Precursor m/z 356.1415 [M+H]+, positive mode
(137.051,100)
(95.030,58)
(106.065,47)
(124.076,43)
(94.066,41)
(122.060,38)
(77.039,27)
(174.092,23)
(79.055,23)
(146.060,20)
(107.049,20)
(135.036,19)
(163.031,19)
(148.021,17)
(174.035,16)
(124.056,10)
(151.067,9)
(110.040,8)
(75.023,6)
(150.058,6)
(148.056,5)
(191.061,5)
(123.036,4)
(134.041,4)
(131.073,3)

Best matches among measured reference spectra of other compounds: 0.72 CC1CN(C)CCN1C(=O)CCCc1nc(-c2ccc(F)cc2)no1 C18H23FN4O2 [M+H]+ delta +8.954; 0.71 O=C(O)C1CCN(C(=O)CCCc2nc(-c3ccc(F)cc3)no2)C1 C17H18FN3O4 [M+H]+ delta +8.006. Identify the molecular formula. C19H18FN3O3. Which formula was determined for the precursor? C19H19FN3O3+. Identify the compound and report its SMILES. Cc1ccc(NC(=O)CCCc2nc(-c3ccc(F)cc3)no2)c(O)c1. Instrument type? Bruker timsTOF Pro 2. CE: 60 eV. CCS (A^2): 186.6.
